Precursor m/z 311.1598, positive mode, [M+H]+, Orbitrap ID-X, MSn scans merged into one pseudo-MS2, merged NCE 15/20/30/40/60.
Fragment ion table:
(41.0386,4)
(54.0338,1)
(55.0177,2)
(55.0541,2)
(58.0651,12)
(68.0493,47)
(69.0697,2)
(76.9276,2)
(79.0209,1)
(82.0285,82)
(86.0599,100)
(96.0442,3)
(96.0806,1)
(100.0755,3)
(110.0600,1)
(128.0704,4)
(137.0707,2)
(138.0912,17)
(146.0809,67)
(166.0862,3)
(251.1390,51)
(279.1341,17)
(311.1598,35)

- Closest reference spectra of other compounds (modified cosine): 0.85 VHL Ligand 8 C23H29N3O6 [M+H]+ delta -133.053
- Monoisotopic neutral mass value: 310.1529
- Molecular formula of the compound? C15H22N2O5
- SMILES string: COC(=O)C1CC(O)CN1C(=O)C(c1cc(C)no1)C(C)C
